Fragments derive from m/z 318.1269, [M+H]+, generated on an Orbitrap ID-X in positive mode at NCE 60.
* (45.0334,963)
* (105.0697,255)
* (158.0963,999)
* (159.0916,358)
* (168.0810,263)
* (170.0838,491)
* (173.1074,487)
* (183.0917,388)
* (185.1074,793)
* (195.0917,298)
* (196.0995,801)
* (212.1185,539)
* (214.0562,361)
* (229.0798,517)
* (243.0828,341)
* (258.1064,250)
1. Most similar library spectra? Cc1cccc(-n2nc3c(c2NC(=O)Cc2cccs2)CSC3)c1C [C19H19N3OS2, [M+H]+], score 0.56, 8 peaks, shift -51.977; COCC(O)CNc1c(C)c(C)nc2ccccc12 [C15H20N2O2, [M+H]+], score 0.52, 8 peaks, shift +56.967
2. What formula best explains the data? C16H19N3O2S
3. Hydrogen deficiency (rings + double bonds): 9
4. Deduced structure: COCC(=O)Nc1c2c(nn1-c1ccc(C)cc1C)CSC2
